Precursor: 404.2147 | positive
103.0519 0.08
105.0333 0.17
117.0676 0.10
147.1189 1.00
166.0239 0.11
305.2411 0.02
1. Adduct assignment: [M+H]+
2. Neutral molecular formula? C22H27F2N3O2
3. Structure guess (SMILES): c1cccc(F)c1CC(Cc1ccccc1F)NC(=O)NC(C(N)=O)C(C)(C)C
4. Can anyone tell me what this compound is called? (2S)-2-({[1,3-bis(2-fluorophenyl)propan-2-yl]carbamoyl}amino)-3,3-dimethylbutanamide
5. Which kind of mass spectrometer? Bruker timsTOF Pro 2
6. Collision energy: 60 eV
7. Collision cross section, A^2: 270.6
